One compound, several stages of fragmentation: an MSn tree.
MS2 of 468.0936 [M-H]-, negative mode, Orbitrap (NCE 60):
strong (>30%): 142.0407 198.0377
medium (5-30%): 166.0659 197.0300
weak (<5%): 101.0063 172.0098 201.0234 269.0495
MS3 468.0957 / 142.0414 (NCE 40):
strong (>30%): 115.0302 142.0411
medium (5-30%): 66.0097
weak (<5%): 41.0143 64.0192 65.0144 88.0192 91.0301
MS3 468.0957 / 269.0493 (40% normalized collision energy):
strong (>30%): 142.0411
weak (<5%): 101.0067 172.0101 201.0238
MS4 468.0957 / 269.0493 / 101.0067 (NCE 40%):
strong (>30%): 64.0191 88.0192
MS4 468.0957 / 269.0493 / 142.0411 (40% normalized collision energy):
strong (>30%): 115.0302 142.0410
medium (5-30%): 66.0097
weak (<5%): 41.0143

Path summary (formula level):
C25H18N5OS2-, minus C12H9NS gives C13H9N4OS-, minus C9H4N4 gives C4H5OS-
- Molecular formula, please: C25H19N5OS2
- Structure, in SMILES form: c1ccc2c(c1)N(C(=O)C(CC)Sc1nnc3c(n1)[nH]c1ccccc13)c1ccccc1S2
- Compound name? inauhzin
